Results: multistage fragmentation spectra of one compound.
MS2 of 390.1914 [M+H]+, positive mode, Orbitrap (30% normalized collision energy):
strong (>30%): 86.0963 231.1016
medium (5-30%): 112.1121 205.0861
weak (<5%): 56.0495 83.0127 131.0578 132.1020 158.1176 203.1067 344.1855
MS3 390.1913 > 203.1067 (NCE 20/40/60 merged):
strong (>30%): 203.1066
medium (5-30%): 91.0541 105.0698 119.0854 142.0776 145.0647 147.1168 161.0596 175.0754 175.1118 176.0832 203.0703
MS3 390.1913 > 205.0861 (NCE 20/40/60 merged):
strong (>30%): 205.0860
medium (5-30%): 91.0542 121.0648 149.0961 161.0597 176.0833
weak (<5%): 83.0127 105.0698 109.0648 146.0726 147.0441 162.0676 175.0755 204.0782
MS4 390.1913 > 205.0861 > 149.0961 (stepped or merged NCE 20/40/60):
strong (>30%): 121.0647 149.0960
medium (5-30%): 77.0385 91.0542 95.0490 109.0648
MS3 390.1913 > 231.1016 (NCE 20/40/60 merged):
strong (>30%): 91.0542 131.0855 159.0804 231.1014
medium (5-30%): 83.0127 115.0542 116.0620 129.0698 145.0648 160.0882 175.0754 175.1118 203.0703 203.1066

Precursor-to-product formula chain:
C21H28NO6+ -(C8H13NO4)-> C13H15O2+
C21H28NO6+ -(C9H15NO3)-> C12H13O3+ -(C2O2)-> C10H13O+
C21H28NO6+ -(C7H13NO3)-> C14H15O3+
- What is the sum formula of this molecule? C21H27NO6
- Class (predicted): Organic acids and derivatives / Carboxylic acids and derivatives
- Proposed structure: Cc1c(C)c2ccc(OC(C)C(=O)NC(CC(C)C)C(=O)O)c(C)c2oc1=O
